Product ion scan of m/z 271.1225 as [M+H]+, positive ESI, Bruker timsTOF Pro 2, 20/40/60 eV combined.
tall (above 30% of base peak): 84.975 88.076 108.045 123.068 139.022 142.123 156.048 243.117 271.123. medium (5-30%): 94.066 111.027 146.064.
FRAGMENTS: 142.123 C8H16NO+; 108.045 C6H6NO+; 94.066 C6H8N+; 88.076 C4H10NO+
FORMULA: C11H18N4O2S
GROUPS: amide, tertiary amine, morpholine
NAME: N-[2-methyl-2-(morpholin-4-yl)propyl]-1,2,3-thiadiazole-5-carboxamide
SMILES: CC(C)(CNC(=O)c1cnns1)N1CCOCC1
